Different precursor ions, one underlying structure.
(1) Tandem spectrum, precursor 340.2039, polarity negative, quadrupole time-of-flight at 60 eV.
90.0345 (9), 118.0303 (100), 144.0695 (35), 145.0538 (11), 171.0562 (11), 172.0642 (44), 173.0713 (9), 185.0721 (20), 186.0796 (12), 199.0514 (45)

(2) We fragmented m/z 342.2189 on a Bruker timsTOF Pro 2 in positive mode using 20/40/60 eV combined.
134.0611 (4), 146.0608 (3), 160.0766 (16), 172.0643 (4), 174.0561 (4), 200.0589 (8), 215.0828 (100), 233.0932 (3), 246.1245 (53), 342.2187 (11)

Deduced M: 341.2112 from 340.2039 as [M-H]-, 341.2116 from 342.2189 as [M+H]+.
So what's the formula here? C20H27N3O2
What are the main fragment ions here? from the [M-H]- precursor, 199.0514 C11H7N2O2-, 186.0796 C11H10N2O-, 185.0721 C11H9N2O-, 172.0642 C10H8N2O-, 144.0695 C9H8N2-
Which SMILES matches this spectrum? COc1cccc(-c2nc(C(=O)N(C)C3CCCCCC3)c(C)[nH]2)c1
